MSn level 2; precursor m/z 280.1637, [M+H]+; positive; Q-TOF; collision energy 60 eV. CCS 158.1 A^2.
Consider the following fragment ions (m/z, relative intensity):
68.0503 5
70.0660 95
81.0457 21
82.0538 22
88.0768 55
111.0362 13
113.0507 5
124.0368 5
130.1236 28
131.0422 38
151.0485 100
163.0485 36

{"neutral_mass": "279.1558", "formula": "C12H20F3N3O", "name": "1-[(propan-2-yl)({[1-(2,2,2-trifluoroethyl)-1H-imidazol-2-yl]methyl})amino]propan-2-ol", "smiles": "CC(O)CN(Cc1nccn1CC(F)(F)F)C(C)C"}
